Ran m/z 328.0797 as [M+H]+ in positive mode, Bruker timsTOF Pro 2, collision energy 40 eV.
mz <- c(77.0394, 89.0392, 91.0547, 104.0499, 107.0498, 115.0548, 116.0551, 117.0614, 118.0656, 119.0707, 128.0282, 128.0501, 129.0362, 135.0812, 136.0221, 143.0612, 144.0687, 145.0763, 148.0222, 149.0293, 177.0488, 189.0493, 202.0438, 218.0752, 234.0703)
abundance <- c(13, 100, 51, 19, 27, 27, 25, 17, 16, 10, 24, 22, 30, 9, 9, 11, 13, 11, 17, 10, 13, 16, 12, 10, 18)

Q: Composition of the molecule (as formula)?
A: C13H17N3O3S2
Q: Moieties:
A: aniline nitrogen; sulfonamide; benzene ring
Q: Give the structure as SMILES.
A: CCOCc1cccc(S(=O)(=O)N(C)c2nnc(C)s2)c1
Q: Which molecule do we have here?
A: 3-(ethoxymethyl)-N-methyl-N-(5-methyl-1,3,4-thiadiazol-2-yl)benzene-1-sulfonamide
